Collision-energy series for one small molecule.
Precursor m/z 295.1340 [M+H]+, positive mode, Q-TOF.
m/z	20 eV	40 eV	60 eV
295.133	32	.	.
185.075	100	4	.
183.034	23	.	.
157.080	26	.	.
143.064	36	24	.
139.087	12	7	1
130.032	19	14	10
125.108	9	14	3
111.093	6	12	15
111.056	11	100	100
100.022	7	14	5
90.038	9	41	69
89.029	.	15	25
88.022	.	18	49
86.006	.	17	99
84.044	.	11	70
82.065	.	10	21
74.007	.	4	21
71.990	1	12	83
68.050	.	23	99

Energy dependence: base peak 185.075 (C8H13N2OS+) at low CE -> 111.056 (C5H7N2O+) at high CE.
{"formula": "C12H18N6OS", "smiles": "n1nnn(C2CC2)c1SCC(=O)N(CC)CC(C)C#N"}
